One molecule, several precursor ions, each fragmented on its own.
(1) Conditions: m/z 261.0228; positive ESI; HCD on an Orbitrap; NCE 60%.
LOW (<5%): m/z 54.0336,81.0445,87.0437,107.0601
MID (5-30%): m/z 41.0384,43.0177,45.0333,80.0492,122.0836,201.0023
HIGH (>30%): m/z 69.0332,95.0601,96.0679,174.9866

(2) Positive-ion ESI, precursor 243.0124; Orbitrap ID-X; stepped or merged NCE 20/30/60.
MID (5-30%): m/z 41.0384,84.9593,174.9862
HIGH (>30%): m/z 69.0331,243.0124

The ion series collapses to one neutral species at 260.0155 from 261.0228 as [M+H]+; 260.0157 from 243.0124 as [M+H-H2O]+.
{"formula": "C9H13BrN2O2", "fragments": "from the [M+H-H2O]+ precursor, 174.9862 C5H8BrN2+, 69.0331 C4H5O+, 41.0384 C3H5+", "name": "3-(4-Bromo-3,5-dimethyl-pyrazol-1-yl)-butyric acid", "smiles": "Cc1nn(C(C)CC(=O)O)c(C)c1Br"}
